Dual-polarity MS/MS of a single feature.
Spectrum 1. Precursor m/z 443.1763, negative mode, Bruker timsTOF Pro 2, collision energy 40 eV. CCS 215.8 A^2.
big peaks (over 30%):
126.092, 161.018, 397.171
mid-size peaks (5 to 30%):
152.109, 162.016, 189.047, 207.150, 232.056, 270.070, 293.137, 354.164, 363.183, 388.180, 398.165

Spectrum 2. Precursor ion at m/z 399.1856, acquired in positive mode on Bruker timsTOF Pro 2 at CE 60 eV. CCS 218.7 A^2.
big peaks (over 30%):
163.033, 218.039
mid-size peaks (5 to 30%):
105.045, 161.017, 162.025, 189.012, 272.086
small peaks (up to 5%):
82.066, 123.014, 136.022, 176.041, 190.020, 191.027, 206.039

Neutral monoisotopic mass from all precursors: 398.1781 from 443.1763 as [M+HCOO]-; 398.1783 from 399.1856 as [M+H]+.
1. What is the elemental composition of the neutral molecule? C21H26N4O2S
2. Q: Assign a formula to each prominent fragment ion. from the [M+H]+ precursor, 218.039 C10H8N3OS+, 163.033 C8H7N2S+, 162.025 C8H6N2S+, 161.017 C8H5N2S+, 105.045 C6H5N2+
3. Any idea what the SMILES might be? C1CN(C(=O)c2cnc(-c3ccncc3)s2)CCC1NC(=O)CC1CCCC1
